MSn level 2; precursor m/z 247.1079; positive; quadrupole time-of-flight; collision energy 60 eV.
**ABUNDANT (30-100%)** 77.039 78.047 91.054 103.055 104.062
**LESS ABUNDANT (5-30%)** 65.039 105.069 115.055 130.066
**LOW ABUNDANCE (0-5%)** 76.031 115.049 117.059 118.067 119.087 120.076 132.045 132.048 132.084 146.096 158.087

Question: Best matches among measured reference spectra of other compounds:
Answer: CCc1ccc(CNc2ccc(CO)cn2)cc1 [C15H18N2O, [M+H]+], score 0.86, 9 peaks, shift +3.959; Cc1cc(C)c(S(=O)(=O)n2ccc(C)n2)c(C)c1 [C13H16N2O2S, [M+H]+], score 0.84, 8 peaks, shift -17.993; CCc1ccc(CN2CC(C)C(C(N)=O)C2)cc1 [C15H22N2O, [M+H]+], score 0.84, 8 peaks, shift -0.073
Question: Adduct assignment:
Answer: [M+H]+
Question: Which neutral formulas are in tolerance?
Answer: C13H14N2O3 (+0.7 ppm), C8H17F3N2OS (-3.0 ppm), C8H15ClN6O (+4.2 ppm), C7H15N6O2P (+4.9 ppm), C13H17ClF2 (+7.9 ppm); 15 CHNOPSFCl formulas within 10 ppm
Question: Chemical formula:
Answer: C13H14N2O3
Question: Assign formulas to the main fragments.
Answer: 104.062 C8H8+; 103.055 C8H7+; 91.054 C7H7+; 78.047 C6H6+; 77.039 C6H5+
Question: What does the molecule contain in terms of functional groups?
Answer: carboxylic acid; benzene ring; pyrazole
Question: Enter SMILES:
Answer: C(C)(C)c1ccc(-n2cc(O)c(C(=O)O)n2)cc1
Question: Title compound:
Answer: 4-hydroxy-1-[4-(propan-2-yl)phenyl]-1H-pyrazole-3-carboxylic acid
